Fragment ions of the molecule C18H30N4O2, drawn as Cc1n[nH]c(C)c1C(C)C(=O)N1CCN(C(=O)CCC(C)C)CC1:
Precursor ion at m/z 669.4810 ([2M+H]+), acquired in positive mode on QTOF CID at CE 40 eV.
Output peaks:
# mz | rel_int
123.092 | 11
185.165 | 3
237.172 | 11
335.245 | 100
CCS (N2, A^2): 256.2
